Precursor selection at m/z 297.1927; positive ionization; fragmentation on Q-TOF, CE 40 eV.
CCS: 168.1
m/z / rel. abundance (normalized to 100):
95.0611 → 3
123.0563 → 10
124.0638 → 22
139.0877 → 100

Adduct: [M+H]+
Neutral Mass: 296.1848
Precursor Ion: C14H25N4O3+
Fragments: 139.0877 C7H11N2O+; 124.0638 C6H8N2O+; 123.0563 C6H7N2O+
Formula: C14H24N4O3
Rdbe: 5
Groups: amide, alcohol, methoxy, tertiary amine, piperidine, pyrazole
Smiles: COc1c(CN2CCCC(O)(CC(N)=O)C2)c(C)nn1C
Name: 2-{3-hydroxy-1-[(5-methoxy-1,3-dimethyl-1H-pyrazol-4-yl)methyl]piperidin-3-yl}acetamide
